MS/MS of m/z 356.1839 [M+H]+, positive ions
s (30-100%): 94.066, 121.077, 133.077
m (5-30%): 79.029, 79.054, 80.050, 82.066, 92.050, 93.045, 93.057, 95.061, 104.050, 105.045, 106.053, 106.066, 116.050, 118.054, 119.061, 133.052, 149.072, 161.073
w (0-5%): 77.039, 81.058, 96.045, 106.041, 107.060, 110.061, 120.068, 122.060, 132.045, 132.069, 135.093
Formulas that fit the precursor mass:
C12H24F3N7S (+0.1 ppm), C15H34NO2PS2 (-0.7 ppm), C17H21N7O2 (+2.7 ppm); 45 CHNOPSFCl formulas within 10 ppm
Neutral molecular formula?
C17H21N7O2
Can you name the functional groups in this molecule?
lactam, methoxy, nitrile, pyrazole
SMILES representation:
COCCN1C(=O)CC(CNc2nccnc2C#N)C1c1cnn(C)c1
Which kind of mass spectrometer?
Bruker timsTOF Pro 2
Energy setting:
60 eV
CCS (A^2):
182.8
